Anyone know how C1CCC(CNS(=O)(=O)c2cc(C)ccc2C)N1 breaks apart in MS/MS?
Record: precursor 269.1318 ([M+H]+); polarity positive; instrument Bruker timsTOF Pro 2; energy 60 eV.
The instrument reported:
# mass/charge, norm. int., annotation
105.071, 709, C8H9+
103.055, 639, C8H7+
84.082, 419, C5H10N+
82.066, 64, C5H8N+
79.056, 662, 
77.040, 1000, C6H5+
70.067, 127, C4H8N+
